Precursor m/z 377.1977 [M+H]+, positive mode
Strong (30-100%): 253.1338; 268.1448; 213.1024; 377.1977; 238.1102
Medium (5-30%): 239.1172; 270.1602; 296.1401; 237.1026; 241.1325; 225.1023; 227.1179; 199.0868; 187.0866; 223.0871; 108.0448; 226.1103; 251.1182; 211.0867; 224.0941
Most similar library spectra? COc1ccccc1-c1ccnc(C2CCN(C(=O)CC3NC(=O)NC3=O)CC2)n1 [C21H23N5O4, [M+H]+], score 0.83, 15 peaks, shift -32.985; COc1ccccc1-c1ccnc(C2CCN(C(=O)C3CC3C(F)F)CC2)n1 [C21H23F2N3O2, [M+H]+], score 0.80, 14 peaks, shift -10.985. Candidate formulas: C22H24N4O2 (+1.3 ppm), C10H27F2N8O3P (-2.0 ppm), C12H30FN4O6P (+4.6 ppm), C16H28F4O5 (+8.3 ppm); 71 CHNOPSFCl formulas within 10 ppm. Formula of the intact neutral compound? C22H24N4O2. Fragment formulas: 268.1448 C16H18N3O+, 253.1338 C16H17N2O+, 239.1172 C15H15N2O+, 238.1102 C15H14N2O+, 213.1024 C13H13N2O+. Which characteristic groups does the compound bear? amide; methoxy; nitrile; benzene ring; piperidine; pyrimidine. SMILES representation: COc1ccccc1-c1ccnc(C2CCN(C(=O)C3(C#N)CC3C)CC2)n1. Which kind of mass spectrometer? Bruker timsTOF Pro 2. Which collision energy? 40 eV. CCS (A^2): 189.1.
